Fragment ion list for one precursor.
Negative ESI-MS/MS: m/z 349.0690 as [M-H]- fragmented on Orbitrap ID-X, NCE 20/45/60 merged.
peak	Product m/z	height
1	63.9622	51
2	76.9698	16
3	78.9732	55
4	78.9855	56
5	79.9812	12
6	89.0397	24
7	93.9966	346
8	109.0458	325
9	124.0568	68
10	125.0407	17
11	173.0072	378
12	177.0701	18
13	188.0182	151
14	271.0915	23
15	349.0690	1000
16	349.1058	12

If [M-H]- is correct, the neutral compound is 349.0690 + 1.0073 = 350.0763 Da.
66 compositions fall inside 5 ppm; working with C13H19FN2O4S2 (-2.1 ppm; RDBE 5).
Fragment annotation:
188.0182 C7H7FNO2S-, loss of C6H11NO2S
109.0458 C7H6F-, loss of C6H12N2O4S2
93.9966 CH4NO2S-, loss of C12H14FNO2S
78.9855 CH3O2S-, loss of C12H15FN2O2S
78.9732 HNO2S-, loss of C13H17FNO2S
Substructures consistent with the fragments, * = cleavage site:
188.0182 *N(*)S(=O)(=O)c1ccc(C)c(F)c1
109.0458 *c1ccc(C)c(F)c1
93.9966 *NS(C)(=O)=O
78.9855 *S(C)(=O)=O
Spectrum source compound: Cc1ccc(S(=O)(=O)N2CCCC(NS(C)(=O)=O)C2)cc1F, C13H19FN2O4S2.
